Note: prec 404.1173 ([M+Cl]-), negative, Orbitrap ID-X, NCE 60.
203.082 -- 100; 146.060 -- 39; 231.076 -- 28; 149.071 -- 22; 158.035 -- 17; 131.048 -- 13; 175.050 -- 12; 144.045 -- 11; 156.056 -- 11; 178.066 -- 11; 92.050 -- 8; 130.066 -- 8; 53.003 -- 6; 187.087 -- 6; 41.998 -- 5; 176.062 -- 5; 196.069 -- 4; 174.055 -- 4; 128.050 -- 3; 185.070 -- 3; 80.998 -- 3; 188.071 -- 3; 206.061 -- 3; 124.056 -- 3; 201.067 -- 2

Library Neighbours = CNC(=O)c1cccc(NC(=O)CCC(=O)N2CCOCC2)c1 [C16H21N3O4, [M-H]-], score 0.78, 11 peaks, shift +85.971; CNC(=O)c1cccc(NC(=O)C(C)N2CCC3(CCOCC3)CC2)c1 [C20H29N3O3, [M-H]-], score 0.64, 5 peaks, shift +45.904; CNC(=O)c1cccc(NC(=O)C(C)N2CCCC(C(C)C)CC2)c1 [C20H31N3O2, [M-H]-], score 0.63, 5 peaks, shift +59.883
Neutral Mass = 369.1489
Candidate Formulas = C23H19N3O2 (+0.5 ppm), C12H21F6N3O3 (-2.2 ppm), C20H20FN3O3 (-2.6 ppm), C13H25F2N5OS2 (+2.8 ppm); 40 CHNOPSFCl formulas within 5 ppm
Formula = C20H20FN3O3
Diagnostic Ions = 41.998 = cyanate
Smiles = CNC(=O)c1cccc(NC(=O)C2CC(=O)N(c3ccc(F)c(C)c3)C2)c1
